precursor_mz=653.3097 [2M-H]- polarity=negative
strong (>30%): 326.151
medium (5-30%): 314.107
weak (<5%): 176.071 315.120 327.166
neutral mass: 327.1583
formula: C18H21N3O3
fragments: 326.151 C18H20N3O3-, 176.071 C10H10NO2-
smiles: c12ccccc1CC(C(=O)O)N(C(=O)Cc1c(C)nn(C)c1C)C2
instrument: Bruker timsTOF Pro 2
collision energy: 20 eV
ccs: 247.7
